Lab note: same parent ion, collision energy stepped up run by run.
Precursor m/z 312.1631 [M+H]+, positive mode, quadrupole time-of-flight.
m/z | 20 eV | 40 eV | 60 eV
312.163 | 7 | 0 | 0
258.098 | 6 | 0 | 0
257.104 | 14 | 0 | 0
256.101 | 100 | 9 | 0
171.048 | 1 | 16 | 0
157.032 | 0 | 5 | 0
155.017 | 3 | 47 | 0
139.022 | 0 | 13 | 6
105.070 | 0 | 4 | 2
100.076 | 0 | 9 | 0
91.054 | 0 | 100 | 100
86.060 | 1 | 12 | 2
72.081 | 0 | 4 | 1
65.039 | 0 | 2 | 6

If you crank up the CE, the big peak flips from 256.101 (C12H18NO3S+) to 91.054 (C7H7+).
1. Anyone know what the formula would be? C16H25NO3S
2. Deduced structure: Cc1ccc(S(=O)(=O)CC(C)NC2COC(C)(C)C2)cc1
3. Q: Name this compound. 5,5-dimethyl-N-[1-(4-methylbenzenesulfonyl)propan-2-yl]oxolan-3-amine
